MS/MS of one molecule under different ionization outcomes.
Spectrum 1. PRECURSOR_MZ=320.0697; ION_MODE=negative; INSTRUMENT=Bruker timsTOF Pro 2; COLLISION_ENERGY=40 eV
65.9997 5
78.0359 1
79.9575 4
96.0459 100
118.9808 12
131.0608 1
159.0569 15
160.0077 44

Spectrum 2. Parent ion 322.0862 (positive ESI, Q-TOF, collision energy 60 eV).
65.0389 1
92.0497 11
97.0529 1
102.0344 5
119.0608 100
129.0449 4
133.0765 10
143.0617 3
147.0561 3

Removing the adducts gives 321.0770 from 320.0697 as [M-H]-; 321.0789 from 322.0862 as [M+H]+.
Question: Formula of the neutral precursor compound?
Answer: C14H15N3O4S
Question: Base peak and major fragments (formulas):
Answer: from the [M+H]+ precursor, 133.0765 C8H9N2+; 129.0449 C8H5N2+; 119.0608 C7H7N2+; 102.0344 C7H4N+; 92.0497 C6H6N+
Question: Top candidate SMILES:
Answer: Cc1noc(C)c1S(=O)(=O)N1c2ccccc2NC(=O)C1C
